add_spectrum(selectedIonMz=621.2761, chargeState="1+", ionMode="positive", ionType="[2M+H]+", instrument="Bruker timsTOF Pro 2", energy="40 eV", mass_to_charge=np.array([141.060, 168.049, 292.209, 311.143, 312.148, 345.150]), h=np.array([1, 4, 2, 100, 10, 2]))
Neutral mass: 310.1351
MolecularFormula: C15H22N2O3S
What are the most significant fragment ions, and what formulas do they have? 168.049 C8H10NOS+
Propose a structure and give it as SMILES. CC(C)(C)c1ncc(C(=O)N(CC(C)C(=O)O)C2CC2)s1
